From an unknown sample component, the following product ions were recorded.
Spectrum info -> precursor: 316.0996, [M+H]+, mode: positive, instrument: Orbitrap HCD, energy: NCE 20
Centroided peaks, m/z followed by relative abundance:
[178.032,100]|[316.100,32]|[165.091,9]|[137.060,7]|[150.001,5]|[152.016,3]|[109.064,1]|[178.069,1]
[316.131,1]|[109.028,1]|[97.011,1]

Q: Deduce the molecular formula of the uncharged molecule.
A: C17H17NO3S
Q: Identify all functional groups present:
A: thioether; benzene ring
Q: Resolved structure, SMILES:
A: CCOc1ccc(OCCSc2nc3ccccc3o2)cc1
